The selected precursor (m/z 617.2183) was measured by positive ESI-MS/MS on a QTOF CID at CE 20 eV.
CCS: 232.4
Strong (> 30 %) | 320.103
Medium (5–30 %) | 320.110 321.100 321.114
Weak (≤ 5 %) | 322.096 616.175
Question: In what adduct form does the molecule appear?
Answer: [2M+Na]+
Question: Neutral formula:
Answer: C13H19N3O3S
